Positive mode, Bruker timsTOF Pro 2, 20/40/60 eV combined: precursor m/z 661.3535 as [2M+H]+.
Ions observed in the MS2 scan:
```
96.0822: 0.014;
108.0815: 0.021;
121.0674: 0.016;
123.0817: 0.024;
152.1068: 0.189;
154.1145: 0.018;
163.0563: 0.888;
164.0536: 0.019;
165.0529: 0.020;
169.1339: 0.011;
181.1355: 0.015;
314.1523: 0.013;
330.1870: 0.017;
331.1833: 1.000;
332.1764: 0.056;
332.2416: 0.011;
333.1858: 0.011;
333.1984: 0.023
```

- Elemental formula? C19H23FN2O2
- SMILES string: Cc1c(CNC(=O)C2CC2C2CCNCC2)oc2ccc(F)cc12
- Any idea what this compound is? (1R,2S)-N-[(5-fluoro-3-methyl-1-benzofuran-2-yl)methyl]-2-(piperidin-4-yl)cyclopropane-1-carboxamide
